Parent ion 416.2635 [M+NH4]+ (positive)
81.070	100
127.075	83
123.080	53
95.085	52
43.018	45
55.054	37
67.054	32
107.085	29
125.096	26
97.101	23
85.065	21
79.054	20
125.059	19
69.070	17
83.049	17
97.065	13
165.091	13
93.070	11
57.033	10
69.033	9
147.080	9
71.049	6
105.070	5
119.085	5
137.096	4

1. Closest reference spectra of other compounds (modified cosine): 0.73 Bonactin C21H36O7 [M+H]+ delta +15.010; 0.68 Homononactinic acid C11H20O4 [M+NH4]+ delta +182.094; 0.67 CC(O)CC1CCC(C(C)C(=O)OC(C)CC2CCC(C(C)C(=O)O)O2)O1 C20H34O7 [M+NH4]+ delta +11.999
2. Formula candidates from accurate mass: C21H34O7 (-2.0 ppm), C17H31ClN8O (-3.2 ppm), C18H34F3N2O2P (-3.3 ppm), C23H28F2N4 (+3.7 ppm), C18H35FO8 (-4.8 ppm); 33 CHNOPSFCl formulas within 5 ppm
3. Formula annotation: C21H34O7
4. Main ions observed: 127.075 C7H11O2+; 123.080 C8H11O+; 95.085 C7H11+; 81.070 C6H9+; 43.018 C2H3O+
5. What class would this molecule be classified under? Organic acids and derivatives > Carboxylic acids and derivatives > Dicarboxylic acids and derivatives
6. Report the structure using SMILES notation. CCC(CC1CCC(C(C)C(=O)O)O1)OC(=O)C(C)C1CCC(CC(C)=O)O1
7. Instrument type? Orbitrap ID-X
8. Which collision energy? NCE 60
